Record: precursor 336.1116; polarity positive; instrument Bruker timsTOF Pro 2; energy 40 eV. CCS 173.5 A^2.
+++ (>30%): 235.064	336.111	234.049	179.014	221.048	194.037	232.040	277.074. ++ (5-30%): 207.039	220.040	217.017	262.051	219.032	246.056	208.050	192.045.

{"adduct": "[M+H]+", "neutral_mass": "335.1037", "precursor_ion": "C16H19ClN3O3+", "fragments": "235.064 C12H12ClN2O+, 221.048 C11H10ClN2O+, 194.037 C10H9ClNO+", "formula": "C16H18ClN3O3", "rdbe": "9", "groups": "amide, methoxy, aniline nitrogen, benzene ring, pyridine, morpholine, aryl chloride", "smiles": "CNC(=O)C1CN(c2c(Cl)cnc3ccc(OC)cc23)CCO1", "name": "4-(3-chloro-6-methoxyquinolin-4-yl)-N-methylmorpholine-2-carboxamide"}
